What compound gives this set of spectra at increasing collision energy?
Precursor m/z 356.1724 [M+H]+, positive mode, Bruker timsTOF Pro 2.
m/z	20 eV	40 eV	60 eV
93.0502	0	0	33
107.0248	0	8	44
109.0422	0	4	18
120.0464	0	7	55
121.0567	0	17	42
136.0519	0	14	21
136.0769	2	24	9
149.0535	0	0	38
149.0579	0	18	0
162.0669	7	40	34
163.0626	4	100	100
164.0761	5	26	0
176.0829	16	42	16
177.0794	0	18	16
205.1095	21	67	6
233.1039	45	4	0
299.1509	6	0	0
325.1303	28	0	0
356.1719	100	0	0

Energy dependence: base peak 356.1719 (C18H22N5O3+) at low CE -> 163.0626 (C7H7N4O+) at high CE.
Fragments: 325.1303 C17H17N4O3+, 233.1039 C11H13N4O2+, 205.1095 C10H13N4O+, 177.0794 C8H9N4O+, 176.0829 C9H10N3O+, 163.0626 C7H7N4O+, 162.0669 C8H8N3O+, 136.0769 C8H10NO+
Formula: C18H21N5O3
Smiles: CCCN(CC(=O)Nc1ccccc1OC)c1ncnc2onc(C)c12
Name: N-(2-methoxyphenyl)-2-({3-methyl-[1,2]oxazolo[5,4-d]pyrimidin-4-yl}(propyl)amino)acetamide
